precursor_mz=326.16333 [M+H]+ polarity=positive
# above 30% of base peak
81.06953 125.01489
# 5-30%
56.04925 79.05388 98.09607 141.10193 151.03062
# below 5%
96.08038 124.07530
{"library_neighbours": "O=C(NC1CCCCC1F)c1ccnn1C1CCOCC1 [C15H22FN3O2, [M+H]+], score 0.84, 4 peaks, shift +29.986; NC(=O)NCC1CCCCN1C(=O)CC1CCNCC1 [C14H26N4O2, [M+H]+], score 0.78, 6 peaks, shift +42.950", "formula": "C16H24ClN3O2", "fragments": "151.03062 C9H8Cl+, 141.10193 C7H13N2O+, 125.01489 C7H6Cl+, 98.09607 C6H12N+, 96.08038 C6H10N+, 81.06953 C6H9+, 79.05388 C6H7+, 56.04925 C3H6N+", "diagnostic_ions": "125.01489 = chlorobenzyl", "groups": "alcohol, primary amine, urea, benzene ring, aryl chloride", "smiles": "NC1CCCC1CNC(=O)NCC(CO)c1ccc(Cl)cc1", "instrument": "Orbitrap ID-X", "collision_energy": "NCE 60"}
